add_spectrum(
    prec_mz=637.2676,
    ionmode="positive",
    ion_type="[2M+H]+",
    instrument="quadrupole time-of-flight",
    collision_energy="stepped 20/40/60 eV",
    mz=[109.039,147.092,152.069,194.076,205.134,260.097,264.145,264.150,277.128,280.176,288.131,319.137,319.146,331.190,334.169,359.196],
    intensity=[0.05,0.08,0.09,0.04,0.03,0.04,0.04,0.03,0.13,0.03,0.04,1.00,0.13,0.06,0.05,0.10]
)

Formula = C13H17F3N4O2
Fragments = 109.039 C5H5N2O+
Smiles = CC(=O)N1CC(NC(=O)c2c[nH]c(C)n2)CCC1C(F)(F)F
